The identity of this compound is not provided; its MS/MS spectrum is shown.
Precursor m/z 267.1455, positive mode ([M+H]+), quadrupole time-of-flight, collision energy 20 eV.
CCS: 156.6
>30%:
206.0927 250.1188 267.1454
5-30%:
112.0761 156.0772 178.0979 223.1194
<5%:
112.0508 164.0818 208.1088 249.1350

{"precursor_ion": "C12H19N4O3+", "fragments": "250.1188 C12H16N3O3+, 223.1194 C10H15N4O2+, 208.1088 C10H14N3O2+, 206.0927 C10H12N3O2+, 178.0979 C9H12N3O+, 156.0772 C6H10N3O2+, 112.0761 C6H10NO+, 112.0508 C4H6N3O+", "formula": "C12H18N4O3", "groups": "lactam, alcohol, aniline nitrogen", "smiles": "CC1NC(=O)CCC1Nc1cncc(OCCO)n1", "name": "5-{[6-(2-hydroxyethoxy)pyrazin-2-yl]amino}-6-methylpiperidin-2-one"}
